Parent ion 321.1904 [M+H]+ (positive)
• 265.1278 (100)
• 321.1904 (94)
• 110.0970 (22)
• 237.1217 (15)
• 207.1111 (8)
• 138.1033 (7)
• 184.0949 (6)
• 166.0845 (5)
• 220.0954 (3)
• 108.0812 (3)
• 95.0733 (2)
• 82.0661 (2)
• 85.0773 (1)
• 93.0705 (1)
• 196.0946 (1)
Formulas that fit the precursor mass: C14H23F3N4O (+2.3 ppm), C11H25ClN8O (-2.7 ppm), C12H28N6S2 (+4.5 ppm), C17H22F2N4 (+5.8 ppm), C19H28O2S (+6.6 ppm); 20 CHNOPSFCl formulas within 10 ppm. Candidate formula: C14H23F3N4O. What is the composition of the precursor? C14H24F3N4O+. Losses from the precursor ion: C4H8 (butene) to 265.1278. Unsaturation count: 4. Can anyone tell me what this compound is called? rac-[(2R,3S)-1-[(1-tert-butyl-1H-1,2,3-triazol-4-yl)methyl]-2-(trifluoromethyl)piperidin-3-yl]methanol. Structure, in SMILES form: CC(C)(C)n1cc(CN2CCCC(CO)C2C(F)(F)F)nn1. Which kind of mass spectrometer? Bruker timsTOF Pro 2. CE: 20 eV. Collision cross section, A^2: 171.5.
